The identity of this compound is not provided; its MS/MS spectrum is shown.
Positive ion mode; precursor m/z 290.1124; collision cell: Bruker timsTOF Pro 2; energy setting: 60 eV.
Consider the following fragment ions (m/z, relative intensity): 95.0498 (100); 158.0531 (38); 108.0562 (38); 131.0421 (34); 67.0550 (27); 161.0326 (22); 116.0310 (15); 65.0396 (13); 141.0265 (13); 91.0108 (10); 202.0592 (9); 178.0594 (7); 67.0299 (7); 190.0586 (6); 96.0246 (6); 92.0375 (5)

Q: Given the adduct [M+H]+, what is the neutral mass? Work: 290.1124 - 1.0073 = 289.1051 Da.
Formula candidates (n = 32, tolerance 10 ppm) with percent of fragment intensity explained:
C13H18F2NO2P +2.8 ppm, 100%
C12H14F3N3O2 +4.5 ppm, 100%
C10H11N9O2 +5.4 ppm, 96%
Fragment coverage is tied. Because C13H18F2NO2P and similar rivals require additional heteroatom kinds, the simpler C12H14F3N3O2 is chosen (+4.5 ppm; RDBE 6).
Peak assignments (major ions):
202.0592 C8H7F3N3+, loss of C4H8O2
190.0586 C7H7F3N3+, loss of C5H8O2
178.0594 C6H7F3N3+, loss of C6H8O2
161.0326 C6H4F3N2+, loss of C6H11NO2
108.0562 C5H6N3+, loss of C7H9F3O2
92.0375 C5H4N2+, loss of C7H11F3NO2
67.0550 C5H7+, loss of C7H8F3N3O2
The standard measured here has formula C12H14F3N3O2 and structure C1(C(=O)O)CCCC1Nc1nc(C)cc(C(F)(F)F)n1.
